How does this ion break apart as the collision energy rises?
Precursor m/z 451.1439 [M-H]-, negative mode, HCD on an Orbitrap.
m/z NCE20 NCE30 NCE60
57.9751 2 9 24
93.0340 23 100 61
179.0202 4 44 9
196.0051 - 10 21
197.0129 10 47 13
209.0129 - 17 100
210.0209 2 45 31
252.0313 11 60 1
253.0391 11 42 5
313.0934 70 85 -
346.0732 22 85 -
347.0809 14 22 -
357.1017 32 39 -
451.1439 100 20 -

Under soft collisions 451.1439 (C23H23N4O4S-) leads; under hard collisions 209.0129 (C7H5N4O2S-) leads.
- Which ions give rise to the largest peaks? 357.1017 C17H17N4O3S-; 347.0809 C15H15N4O4S-; 346.0732 C15H14N4O4S-; 313.0934 C15H13N4O4-; 253.0391 C9H9N4O3S-; 209.0129 C7H5N4O2S-; 197.0129 C6H5N4O2S-; 93.0340 C6H5O-
- Assigned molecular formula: C23H24N4O4S
- Can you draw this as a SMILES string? Cn1c(=O)[nH]c(=O)c2c1nc(SCCc1ccccc1)n2CC(O)COc1ccccc1
- Compound: 7-(2-hydroxy-3-phenoxypropyl)-3-methyl-8-[(2-phenylethyl)sulfanyl]-3,7-dihydro-1H-purine-2,6-dione
